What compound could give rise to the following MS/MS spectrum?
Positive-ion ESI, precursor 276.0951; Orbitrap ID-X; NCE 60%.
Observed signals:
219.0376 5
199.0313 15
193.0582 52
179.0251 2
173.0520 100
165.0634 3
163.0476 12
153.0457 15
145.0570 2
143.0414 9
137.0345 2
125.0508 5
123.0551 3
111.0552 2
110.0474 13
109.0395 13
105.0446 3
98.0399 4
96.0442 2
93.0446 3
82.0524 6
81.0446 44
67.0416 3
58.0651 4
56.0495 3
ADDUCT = [M+H]+
NEUTRAL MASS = 275.0882
PRECURSOR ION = C11H13F3N3O2+
FRAGMENTS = 199.0313 C8H5F2N2O2+; 193.0582 C7H8F3N2O+; 173.0520 C7H7F2N2O+; 153.0457 C7H6FN2O+; 81.0446 C4H5N2+
FORMULA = C11H12F3N3O2
RDBE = 6
GROUPS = urea, pyridine, trifluoromethyl
SMILES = O=C(Nc1cccn(CC(F)(F)F)c1=O)NC1CC1
